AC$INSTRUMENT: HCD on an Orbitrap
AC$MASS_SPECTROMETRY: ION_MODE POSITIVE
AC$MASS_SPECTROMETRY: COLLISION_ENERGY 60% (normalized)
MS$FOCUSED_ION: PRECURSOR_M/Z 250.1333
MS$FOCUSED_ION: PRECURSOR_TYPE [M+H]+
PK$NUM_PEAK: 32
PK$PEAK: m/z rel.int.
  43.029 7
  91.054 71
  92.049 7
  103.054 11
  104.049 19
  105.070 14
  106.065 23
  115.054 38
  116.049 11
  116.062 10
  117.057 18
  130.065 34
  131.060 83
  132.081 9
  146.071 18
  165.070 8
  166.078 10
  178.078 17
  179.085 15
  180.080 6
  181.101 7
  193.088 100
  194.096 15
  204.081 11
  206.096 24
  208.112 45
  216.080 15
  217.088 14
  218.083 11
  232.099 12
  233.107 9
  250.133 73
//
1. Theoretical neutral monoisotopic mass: 249.1266
2. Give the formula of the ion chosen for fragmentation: C16H16N3+
3. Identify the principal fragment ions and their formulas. 208.112 C15H14N+, 206.096 C15H12N+, 193.088 C14H11N+, 131.060 C8H7N2+, 130.065 C9H8N+, 115.054 C9H7+, 106.065 C7H8N+, 91.054 C7H7+
4. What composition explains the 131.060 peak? C8H7N2+
5. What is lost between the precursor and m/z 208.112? CH2N2
6. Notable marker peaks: 91.054 = benzyl/tropylium
7. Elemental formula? C16H15N3
8. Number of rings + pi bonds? 11
9. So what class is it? Organoheterocyclic compounds > Benzazepines > Dibenzazepines
10. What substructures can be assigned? aniline nitrogen; guanidine; benzene ring
11. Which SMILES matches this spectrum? NC1=NCC2c3ccccc3Cc3ccccc3N12
12. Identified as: epinastine
